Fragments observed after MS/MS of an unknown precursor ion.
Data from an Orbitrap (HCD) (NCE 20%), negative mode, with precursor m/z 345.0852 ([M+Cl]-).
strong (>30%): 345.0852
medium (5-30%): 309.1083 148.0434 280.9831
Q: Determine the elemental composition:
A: C12H20F2N2O3S
Q: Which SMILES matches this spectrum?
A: O=C(NC1CCC(F)(F)CC1)N1CCCS(=O)(=O)CC1
